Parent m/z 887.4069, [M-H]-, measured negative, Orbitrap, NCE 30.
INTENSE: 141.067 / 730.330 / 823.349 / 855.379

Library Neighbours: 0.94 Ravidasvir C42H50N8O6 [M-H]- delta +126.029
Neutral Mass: 888.4134
Formula: C49H54F2N8O6
Fragments: 855.379 C48H49F2N8O5-; 141.067 C6H9N2O2-
Smiles: COC(=O)NC(C(=O)N1CC2(CC2)CC1c1ncc(-c2ccc3c(c2)C(F)(F)c2cc(-c4ccc5nc(C6C7CCC(C7)N6C(=O)C(NC(=O)OC)C(C)C)[nH]c5c4)ccc2-3)[nH]1)C(C)C
Name: Ledipasvir
